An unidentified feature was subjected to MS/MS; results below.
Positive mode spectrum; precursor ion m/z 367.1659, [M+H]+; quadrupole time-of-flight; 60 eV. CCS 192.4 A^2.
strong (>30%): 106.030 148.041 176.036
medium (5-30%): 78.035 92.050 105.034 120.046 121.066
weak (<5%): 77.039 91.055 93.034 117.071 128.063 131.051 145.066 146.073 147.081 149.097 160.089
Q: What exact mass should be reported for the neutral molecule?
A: 366.1580
Q: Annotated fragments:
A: 176.036 C9H6NO3+; 148.041 C8H6NO2+; 121.066 C8H9O+; 120.046 C7H6NO+; 106.030 C6H4NO+; 105.034 C7H5O+; 92.050 C6H6N+; 78.035 C5H4N+
Q: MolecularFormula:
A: C21H22N2O4
Q: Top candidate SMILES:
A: C1c2cc(OC)ccc2C(C)N(C(=O)c2ccc3c(c2)OCC(=O)N3)C1C
